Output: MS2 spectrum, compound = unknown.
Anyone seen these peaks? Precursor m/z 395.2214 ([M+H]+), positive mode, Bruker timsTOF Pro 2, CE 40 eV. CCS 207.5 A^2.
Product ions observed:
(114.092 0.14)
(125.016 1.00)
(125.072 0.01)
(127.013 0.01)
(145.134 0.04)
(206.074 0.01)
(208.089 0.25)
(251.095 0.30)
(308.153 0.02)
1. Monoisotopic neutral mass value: 394.2136
2. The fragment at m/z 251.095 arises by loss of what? C7H16N2O
3. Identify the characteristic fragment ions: 125.016 = chlorobenzyl
4. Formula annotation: C20H31ClN4O2
5. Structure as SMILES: CN(CCN1CCOCC1)C(=O)NC1CCN(Cc2ccc(Cl)cc2)CC1
